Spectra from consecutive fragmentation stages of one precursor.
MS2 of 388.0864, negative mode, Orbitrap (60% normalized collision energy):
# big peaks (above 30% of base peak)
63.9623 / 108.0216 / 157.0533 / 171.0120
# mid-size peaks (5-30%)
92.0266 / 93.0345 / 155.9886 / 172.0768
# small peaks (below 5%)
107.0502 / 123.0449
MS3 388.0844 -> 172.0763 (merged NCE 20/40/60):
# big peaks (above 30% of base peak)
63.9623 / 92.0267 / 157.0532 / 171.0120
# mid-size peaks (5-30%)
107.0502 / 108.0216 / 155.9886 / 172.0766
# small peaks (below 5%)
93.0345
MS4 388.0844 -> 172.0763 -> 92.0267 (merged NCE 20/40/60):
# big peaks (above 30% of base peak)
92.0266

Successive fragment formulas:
C19H18NO6S- -(C8H8O5S)-> C11H10NO- -(C5H6N)-> C6H4O-
ADDUCT: [M-H]-
FORMULA: C19H19NO6S
SMILES: COc1ccc(S(=O)(=O)n2cc(CCC(=O)O)c3cc(OC)ccc32)cc1
NAME: Indeglitazar
